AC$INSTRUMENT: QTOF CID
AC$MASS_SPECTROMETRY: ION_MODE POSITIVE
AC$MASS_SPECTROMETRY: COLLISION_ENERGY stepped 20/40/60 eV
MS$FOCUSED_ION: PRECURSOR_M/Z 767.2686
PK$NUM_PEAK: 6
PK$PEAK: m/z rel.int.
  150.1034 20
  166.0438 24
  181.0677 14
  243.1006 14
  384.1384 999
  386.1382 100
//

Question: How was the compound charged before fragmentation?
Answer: [2M+H]+
Question: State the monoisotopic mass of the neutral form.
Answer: 383.1304
Question: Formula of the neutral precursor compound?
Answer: C20H21N3O3S
Question: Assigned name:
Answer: 4-{[(4,5-dicyclopropyl-4H-1,2,4-triazol-3-yl)sulfanyl]methyl}-6-ethyl-7-hydroxy-2H-chromen-2-one
Question: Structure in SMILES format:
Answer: CCc1cc2c(CSc3nnc(C4CC4)n3C3CC3)cc(=O)oc2cc1O
